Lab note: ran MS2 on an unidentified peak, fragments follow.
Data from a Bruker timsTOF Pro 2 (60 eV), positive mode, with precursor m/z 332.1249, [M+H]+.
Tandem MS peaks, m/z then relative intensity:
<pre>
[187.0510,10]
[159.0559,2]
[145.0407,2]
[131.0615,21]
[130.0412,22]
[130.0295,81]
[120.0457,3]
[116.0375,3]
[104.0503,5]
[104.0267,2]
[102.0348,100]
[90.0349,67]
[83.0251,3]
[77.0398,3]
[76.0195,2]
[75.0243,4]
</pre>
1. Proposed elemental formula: C16H17N3O5
2. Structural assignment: Cc1noc(-c2ccccc2C(=O)N2CCOC(CC(=O)O)C2)n1
